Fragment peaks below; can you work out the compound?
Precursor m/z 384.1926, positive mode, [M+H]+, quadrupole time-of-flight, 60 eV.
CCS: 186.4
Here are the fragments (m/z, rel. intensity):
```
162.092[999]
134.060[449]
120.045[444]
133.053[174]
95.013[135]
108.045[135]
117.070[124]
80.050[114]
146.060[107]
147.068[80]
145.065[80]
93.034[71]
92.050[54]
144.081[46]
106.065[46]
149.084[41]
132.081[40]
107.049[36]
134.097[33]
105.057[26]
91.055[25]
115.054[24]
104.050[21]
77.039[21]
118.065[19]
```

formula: C21H25N3O4
smiles: CC1COc2ccccc2N1CC(=O)NC1CCN(C(=O)c2ccco2)CC1
